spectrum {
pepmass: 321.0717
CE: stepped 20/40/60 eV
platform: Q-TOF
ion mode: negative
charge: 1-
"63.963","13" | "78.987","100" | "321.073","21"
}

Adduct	[M-H]-
Formula	C15H15FN2O3S
Smiles	CS(=O)(=O)Cc1ccc(NC(=O)Cc2cccnc2)cc1F
